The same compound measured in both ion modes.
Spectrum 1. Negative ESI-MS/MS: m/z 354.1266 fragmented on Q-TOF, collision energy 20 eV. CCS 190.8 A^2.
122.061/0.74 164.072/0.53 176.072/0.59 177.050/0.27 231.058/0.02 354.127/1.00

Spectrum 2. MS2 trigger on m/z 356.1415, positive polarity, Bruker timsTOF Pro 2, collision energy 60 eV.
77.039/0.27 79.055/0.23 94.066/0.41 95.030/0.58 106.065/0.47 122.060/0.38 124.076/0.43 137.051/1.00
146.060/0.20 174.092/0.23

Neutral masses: 355.1339 from 354.1266 as [M-H]-; 355.1342 from 356.1415 as [M+H]+.
1. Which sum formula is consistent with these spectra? C19H18FN3O3
2. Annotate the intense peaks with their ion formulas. from the [M+H]+ precursor, 137.051 C7H6FN2+, 124.076 C7H10NO+, 106.065 C7H8N+, 95.030 C6H4F+, 94.066 C6H8N+
3. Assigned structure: Cc1ccc(NC(=O)CCCc2nc(-c3ccc(F)cc3)no2)c(O)c1
4. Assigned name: 4-[3-(4-fluorophenyl)-1,2,4-oxadiazol-5-yl]-N-(2-hydroxy-4-methylphenyl)butanamide
